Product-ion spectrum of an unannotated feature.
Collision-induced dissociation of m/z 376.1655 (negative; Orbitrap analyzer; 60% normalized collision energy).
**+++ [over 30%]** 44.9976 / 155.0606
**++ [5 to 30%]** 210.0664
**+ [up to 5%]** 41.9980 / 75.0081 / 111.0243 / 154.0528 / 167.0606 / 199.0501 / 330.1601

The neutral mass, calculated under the [M+HCOO]- assumption, is 376.1655 - 44.9982 = 331.1673 Da.
Of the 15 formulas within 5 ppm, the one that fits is C21H21N3O (-3.5 ppm, RDBE 13).
Going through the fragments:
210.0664 C12H8N3O-, loss of C10H14O2
155.0606 C10H7N2-, loss of C12H15NO3
154.0528 C10H6N2-, loss of C12H16NO3
Annotation: CCCc1ccc(C(=O)NCc2cccnc2-c2ccncc2)cc1, C21H21N3O
